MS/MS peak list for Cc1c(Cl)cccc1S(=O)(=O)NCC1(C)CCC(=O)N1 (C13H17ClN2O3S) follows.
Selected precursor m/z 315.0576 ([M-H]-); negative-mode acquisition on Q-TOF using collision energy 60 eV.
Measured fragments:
[204.9885,5], [203.9898,93], [140.0303,3], [140.0263,23], [104.0515,15], [78.9738,73], [77.9662,100], [63.9638,23]
CCS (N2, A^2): 170.5
